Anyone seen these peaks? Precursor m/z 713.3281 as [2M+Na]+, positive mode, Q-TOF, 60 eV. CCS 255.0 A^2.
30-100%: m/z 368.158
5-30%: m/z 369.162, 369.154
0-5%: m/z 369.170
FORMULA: C18H23N3O4
